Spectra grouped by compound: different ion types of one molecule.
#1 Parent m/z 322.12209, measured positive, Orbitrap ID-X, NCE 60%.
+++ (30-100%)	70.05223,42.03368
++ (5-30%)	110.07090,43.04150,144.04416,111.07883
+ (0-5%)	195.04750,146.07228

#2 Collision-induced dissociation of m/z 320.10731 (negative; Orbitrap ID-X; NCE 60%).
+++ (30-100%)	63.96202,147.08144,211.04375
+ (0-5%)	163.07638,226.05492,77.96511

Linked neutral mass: 321.1148 from 322.12209 as [M+H]+; 321.1146 from 320.10731 as [M-H]-
What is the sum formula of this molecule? C15H19N3O3S
Peak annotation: from the [M+H]+ precursor, 111.07883 C5H9N3+; 110.07090 C5H8N3+
Proposed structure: O=S(=O)(Nc1c(C)n[nH]c1C)c1ccc2c(c1)CC(C)(C)O2
